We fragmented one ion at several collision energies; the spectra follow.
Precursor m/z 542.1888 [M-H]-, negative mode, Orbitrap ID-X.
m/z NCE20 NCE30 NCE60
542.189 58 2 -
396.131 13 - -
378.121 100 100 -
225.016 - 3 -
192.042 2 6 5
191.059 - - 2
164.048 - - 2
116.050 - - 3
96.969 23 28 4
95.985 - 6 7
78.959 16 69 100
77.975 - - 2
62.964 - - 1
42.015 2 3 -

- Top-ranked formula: C23H34N3O10P
- Name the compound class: Amino acids, peptides, and analogues
- Putative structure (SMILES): C(C(C)C)C(NP(=O)(O)OC1OC(C)C(O)C(O)C1O)C(=O)NC(Cc1c[nH]c2ccccc12)C(=O)O
- What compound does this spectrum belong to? phosphoramidon
